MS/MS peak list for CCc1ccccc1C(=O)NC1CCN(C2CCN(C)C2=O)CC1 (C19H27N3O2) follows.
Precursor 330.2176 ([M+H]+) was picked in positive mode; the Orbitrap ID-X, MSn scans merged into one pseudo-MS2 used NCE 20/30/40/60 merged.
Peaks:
HIGH [> 30 %]: m/z 103.054	105.070	133.065	51.023	95.049	77.038	259.180
MID [5–30 %]: m/z 79.054
